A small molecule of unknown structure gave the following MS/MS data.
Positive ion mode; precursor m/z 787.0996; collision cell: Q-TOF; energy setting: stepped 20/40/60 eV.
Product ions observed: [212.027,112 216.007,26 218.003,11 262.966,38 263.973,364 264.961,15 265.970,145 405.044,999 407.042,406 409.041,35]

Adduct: [2M+Na]+
Neutral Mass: 382.0543
Precursor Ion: C40H30Cl2N4NaO4S2+
Formula: C20H15ClN2O2S
Rdbe: 14
Smiles: c1ccc(-c2noc(CS(=O)Cc3cccc4ccccc34)n2)c(Cl)c1
